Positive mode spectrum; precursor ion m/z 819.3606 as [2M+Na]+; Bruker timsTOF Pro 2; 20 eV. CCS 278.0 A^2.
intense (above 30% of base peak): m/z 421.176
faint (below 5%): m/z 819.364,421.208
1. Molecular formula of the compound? C20H23FN6O2
